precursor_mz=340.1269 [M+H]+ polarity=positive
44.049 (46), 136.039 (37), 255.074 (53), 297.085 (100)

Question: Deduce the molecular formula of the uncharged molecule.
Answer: C16H16F3N3O2
Question: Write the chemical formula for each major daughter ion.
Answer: 297.085 C14H12F3N2O2+; 255.074 C12H10F3N2O+; 136.039 C7H6NO2+; 44.049 C2H6N+
Question: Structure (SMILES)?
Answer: CC(N)CC(=O)Nc1ccc(Oc2ccc(C(F)(F)F)cc2)nc1
Question: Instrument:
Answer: Orbitrap ID-X
Question: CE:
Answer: NCE 30%
